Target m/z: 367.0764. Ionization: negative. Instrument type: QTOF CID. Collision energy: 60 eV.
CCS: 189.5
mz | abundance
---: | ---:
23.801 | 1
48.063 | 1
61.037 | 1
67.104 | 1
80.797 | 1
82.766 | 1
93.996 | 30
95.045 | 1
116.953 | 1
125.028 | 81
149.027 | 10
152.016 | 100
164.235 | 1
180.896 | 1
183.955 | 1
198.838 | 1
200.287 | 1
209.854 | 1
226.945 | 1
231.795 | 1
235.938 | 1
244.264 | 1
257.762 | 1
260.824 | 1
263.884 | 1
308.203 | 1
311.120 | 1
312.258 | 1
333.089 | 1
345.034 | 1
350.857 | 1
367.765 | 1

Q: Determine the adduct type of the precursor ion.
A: [M-H]-
Q: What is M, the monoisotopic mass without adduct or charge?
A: 368.0842
Q: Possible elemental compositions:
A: C16H17FN2O5S (-1.5 ppm), C13H18F2N2O6S (-4.6 ppm), C9H17ClF4N6OS (+7.5 ppm); 154 CHNOPSFCl formulas within 10 ppm
Q: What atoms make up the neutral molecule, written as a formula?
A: C16H17FN2O5S
Q: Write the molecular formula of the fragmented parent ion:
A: C16H16FN2O5S-
Q: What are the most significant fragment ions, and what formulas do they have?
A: 152.016 C7H3FNO2-, 93.996 CH4NO2S-
Q: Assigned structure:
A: CNS(=O)(=O)c1cc(C(=O)Nc2cc(F)ccc2OCC2CC2)co1
